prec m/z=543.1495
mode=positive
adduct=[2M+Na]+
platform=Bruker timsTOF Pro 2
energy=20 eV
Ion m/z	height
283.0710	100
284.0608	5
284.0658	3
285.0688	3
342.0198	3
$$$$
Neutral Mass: 260.0797
Formula: C13H12N2O4
Precursor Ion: C26H24N4NaO8+
